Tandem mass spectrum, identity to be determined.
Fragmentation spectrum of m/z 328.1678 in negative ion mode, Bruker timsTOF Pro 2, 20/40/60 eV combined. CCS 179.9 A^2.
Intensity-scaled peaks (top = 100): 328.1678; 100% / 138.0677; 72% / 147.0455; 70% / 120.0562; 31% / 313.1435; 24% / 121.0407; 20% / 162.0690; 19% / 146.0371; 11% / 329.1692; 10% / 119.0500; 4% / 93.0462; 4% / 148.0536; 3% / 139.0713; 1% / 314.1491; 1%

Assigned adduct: [M-H]-. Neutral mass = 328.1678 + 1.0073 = 329.1751 Da.
Mass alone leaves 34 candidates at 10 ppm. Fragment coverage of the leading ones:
C15H24FN3O4 0.0 ppm, 96%
C11H23N9OS +1.4 ppm, 96%
C18H23N3O3 +3.4 ppm, 96%
Fragment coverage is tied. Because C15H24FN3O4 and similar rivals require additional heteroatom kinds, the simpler C18H23N3O3 is chosen (+3.4 ppm; RDBE 9).
Which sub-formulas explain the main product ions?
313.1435 C17H19N3O3-, loss of a methyl radical (CH3)
162.0690 C8H8N3O-, loss of C10H14O2
147.0455 C9H7O2-, loss of C9H15N3O
138.0677 C6H8N3O-, loss of C12H14O2
121.0407 C6H5N2O-, loss of C12H17NO2
120.0562 C6H6N3-, loss of C12H16O3
119.0500 C8H7O-, loss of C10H15N3O2
Final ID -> COc1cc2c(cc1OC)CCN(C(=O)CCc1c[nH]cn1)CC2 | C18H23N3O3
